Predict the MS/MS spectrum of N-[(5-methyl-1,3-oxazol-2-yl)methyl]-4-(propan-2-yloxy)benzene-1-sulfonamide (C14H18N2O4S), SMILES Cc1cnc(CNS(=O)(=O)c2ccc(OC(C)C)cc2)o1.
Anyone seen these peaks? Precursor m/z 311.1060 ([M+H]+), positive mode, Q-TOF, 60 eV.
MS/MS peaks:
pk 65.039 0.04 C5H5+; pk 81.034 0.16 C5H5O+; pk 84.045 0.03 C4H6NO+; pk 93.034 1.00 C6H5O+; pk 96.045 0.50 C5H6NO+; pk 109.028 0.42; pk 121.040 0.10
CCS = 176.6
